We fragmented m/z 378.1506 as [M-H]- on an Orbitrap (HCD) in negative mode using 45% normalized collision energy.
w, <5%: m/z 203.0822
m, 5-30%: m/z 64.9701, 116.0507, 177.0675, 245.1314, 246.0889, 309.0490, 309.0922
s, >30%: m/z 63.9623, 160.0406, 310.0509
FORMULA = C18H25N3O4S
SMILES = O=C(NCC(=O)N1CCN(C2CCS(=O)(=O)CC2)CC1)c1ccccc1
